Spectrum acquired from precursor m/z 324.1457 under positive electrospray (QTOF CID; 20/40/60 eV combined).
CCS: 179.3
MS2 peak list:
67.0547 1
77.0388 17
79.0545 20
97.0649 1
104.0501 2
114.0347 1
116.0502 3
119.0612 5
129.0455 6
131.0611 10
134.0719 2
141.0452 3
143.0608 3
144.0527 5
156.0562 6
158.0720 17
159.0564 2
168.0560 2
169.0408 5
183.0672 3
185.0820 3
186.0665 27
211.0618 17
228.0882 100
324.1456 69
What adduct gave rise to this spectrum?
[M+H]+
Elemental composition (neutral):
C17H17N5O2
Which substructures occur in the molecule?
alcohol, benzene ring, pyrazole, pyrimidine
Write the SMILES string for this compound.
O=c1[nH]c(NC2C=CC(CO)C2)nc2c1cnn2-c1ccccc1
